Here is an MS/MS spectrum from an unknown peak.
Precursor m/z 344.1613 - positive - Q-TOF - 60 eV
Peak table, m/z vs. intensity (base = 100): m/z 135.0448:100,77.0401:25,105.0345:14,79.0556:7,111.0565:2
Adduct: [M+H]+
Diagnostic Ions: 135.0448 = methylenedioxybenzyl or methoxybenzoyl, 77.0401 = phenyl
Formula: C18H21N3O4
Rdbe: 10
Groups: amide, benzene ring, imidazole
Smiles: C1(C(=O)N(C)Cc2ccc3c(c2)OCO3)CCOC1c1nccn1C
